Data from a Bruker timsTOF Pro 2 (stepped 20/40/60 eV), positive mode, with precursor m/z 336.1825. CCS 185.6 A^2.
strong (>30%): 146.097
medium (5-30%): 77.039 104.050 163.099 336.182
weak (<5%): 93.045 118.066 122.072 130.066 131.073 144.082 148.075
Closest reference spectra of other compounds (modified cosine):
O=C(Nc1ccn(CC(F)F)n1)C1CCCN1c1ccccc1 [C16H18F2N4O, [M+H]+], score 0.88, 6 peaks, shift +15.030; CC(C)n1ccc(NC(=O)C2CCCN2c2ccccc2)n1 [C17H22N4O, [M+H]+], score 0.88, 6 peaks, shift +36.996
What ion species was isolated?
[M+H]+
What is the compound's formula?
C19H21N5O
Substructure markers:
77.039 = phenyl
Translate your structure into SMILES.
c1ccc(N2CCCC2C(=O)Nc2cnc3c(c2)c(C)nn3C)cc1
Best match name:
N-{1,3-dimethyl-1H-pyrazolo[3,4-b]pyridin-5-yl}-1-phenylpyrrolidine-2-carboxamide
